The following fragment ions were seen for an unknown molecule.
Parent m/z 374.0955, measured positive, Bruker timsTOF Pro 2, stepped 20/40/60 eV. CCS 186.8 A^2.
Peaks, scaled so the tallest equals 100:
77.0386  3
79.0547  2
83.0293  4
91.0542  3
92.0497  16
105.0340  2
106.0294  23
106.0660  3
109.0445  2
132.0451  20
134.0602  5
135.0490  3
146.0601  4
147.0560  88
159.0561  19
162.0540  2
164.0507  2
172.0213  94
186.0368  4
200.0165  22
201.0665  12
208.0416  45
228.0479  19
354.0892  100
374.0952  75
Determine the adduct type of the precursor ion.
[M+H]+
Neutral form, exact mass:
373.0874
Which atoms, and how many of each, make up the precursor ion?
C18H14F2N3O4+
Formula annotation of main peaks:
354.0892 C18H13FN3O4+, 200.0165 C8H4F2NO3+, 172.0213 C7H4F2NO2+
Interpret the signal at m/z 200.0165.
C8H4F2NO3+
In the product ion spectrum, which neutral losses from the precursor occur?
FH (hydrogen fluoride) to 354.0892
Characteristic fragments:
77.0386 = phenyl
Candidate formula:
C18H13F2N3O4
Anyone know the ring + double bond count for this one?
13
What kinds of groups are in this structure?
amide; benzene ring
Compound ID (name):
N-(2,2-difluoro-1,3-dioxaindan-5-yl)-3-(4-oxo-1,4-dihydrocinnolin-1-yl)propanamide
Assigned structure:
O=C(CCn1ncc(=O)c2ccccc21)Nc1ccc2c(c1)OC(F)(F)O2
